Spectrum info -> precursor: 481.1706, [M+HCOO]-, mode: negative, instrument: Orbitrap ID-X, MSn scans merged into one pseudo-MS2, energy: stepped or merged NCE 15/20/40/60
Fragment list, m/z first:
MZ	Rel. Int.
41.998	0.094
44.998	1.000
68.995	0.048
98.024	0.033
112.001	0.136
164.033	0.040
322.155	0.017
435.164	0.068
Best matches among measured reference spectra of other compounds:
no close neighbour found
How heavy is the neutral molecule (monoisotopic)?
436.1722
What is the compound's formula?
C21H23F3N4O3
Key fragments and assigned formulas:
435.164 C21H22F3N4O3-, 164.033 C6H5F3NO-, 98.024 C4H4NO2-, 68.995 CF3-, 41.998 CNO-
NEUTRAL_LOSSES:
CH2O2 (formic acid from the adduct) to 435.164
List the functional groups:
amide, lactam, benzene ring, piperidine, trifluoromethyl
Molecular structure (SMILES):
Cc1ccc(N2CC(C(=O)N3CCC(c4nnc(C(F)(F)F)o4)CC3)CC2=O)cc1C
